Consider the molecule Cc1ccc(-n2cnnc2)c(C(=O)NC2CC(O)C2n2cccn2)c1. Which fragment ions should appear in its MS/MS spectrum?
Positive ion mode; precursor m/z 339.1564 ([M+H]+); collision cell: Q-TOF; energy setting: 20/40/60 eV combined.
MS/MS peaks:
{104.050, 28} / {144.046, 19} / {154.098, 11} / {159.056, 52} / {184.087, 9} / {186.067, 90} / {253.109, 11} / {339.157, 100}
CCS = 182.5
